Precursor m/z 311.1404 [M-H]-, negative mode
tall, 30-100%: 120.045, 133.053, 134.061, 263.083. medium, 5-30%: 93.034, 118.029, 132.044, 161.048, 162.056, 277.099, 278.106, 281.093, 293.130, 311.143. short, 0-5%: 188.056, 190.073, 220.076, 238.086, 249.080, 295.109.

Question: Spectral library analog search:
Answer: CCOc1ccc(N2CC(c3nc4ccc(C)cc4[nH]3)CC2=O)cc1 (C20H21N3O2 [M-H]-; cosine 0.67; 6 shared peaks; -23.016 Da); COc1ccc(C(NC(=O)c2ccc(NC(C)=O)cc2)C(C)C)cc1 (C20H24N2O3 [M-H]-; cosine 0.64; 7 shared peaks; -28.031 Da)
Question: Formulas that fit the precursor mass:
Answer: C10H22ClFN6O2 (0.0 ppm), C18H20N2O3 (+0.9 ppm), C8H18F2N8O3 (+2.2 ppm), C16H25O4P (-4.4 ppm), C13H26FO5P (-8.0 ppm); 37 CHNOPSFCl formulas within 10 ppm
Question: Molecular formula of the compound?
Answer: C18H20N2O3
Question: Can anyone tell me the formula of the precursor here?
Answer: C18H19N2O3-
Question: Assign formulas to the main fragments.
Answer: 281.093 C16H13N2O3-, 278.106 C17H14N2O2-, 277.099 C17H13N2O2-, 263.083 C16H11N2O2-, 134.061 C8H8NO-, 133.053 C8H7NO-, 120.045 C7H6NO-, 118.029 C7H4NO-
Question: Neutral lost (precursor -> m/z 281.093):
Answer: C2H6
Question: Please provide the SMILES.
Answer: COc1ccc(CN(C)C(=O)c2cc3c([nH]c2=O)CCC3)cc1
Question: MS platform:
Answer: Bruker timsTOF Pro 2
Question: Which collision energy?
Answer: 40 eV
Question: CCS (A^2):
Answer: 183.9
